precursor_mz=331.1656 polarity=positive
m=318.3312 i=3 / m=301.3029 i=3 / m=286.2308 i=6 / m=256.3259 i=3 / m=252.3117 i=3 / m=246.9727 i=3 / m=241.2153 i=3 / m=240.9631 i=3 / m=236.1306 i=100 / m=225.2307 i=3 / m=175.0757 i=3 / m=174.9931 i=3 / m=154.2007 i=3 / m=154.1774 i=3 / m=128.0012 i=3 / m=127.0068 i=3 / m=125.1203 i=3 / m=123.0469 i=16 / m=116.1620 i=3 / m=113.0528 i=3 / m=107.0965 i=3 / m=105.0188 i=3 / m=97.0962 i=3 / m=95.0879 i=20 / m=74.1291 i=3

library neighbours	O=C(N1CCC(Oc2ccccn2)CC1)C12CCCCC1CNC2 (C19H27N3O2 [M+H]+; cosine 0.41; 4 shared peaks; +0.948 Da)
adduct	[M+H]+
formula	C18H22N2O4
groups	amide; methoxy; pyridine; pyrrolidine; furan
smiles	CCc1occc1C(=O)N1CC(OC)CC1COc1cccnc1
instrument	Bruker timsTOF Pro 2
collision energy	stepped 20/40/60 eV
ccs	250.8
